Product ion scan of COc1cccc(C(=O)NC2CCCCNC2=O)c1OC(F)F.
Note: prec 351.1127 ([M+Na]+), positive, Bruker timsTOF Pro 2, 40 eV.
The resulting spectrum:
MAJOR (30-100%)	173.0211, 150.0549
MODERATE (5-30%)	290.1229, 289.1295, 283.1016, 178.0488, 178.0446, 161.0702, 161.0664, 151.0401, 140.0835, 135.0321, 112.0773
MINOR (0-5%)	175.0458, 91.0542, 83.0732
